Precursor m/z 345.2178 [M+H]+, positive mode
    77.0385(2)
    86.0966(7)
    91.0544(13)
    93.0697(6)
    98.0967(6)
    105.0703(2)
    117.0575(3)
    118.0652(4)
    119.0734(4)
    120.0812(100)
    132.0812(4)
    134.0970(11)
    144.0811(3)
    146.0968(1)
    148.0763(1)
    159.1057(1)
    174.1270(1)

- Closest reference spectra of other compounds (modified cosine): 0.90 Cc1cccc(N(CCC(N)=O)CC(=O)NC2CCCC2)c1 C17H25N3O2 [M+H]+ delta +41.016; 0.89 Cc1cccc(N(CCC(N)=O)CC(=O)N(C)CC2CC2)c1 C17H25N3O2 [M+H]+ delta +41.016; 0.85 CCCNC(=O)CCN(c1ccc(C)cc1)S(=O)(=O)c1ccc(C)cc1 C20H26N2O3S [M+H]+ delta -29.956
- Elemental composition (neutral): C20H28N2O3
- Structural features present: amide; benzene ring; piperidine
- Assigned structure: Cc1ccc(N(CC(=O)N2CCCCC2)C(=O)COCC2CC2)cc1
- Which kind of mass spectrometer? Bruker timsTOF Pro 2
- Which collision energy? 60 eV
- CCS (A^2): 185.7
